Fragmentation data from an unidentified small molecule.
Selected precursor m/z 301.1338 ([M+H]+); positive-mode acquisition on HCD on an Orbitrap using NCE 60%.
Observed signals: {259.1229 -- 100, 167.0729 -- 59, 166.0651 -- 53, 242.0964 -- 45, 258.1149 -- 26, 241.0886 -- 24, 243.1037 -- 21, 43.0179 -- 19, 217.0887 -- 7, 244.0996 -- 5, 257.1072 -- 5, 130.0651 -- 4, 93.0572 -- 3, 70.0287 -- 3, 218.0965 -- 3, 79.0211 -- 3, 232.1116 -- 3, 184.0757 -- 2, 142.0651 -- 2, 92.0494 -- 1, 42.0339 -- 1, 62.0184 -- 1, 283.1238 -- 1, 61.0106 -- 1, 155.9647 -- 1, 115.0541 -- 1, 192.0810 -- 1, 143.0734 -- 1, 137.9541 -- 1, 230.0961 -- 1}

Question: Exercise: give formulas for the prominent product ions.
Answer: 259.1229 C18H15N2+; 258.1149 C18H14N2+; 243.1037 C18H13N+; 242.0964 C18H12N+; 241.0886 C18H11N+; 167.0729 C12H9N+; 166.0651 C12H8N+; 43.0179 C2H3O+
Question: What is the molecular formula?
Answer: C20H16N2O
Question: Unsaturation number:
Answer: 14
Question: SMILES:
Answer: CC(=O)Nc1ccccc1-c1cccc2c1[nH]c1ccccc12
Question: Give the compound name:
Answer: GeA-69
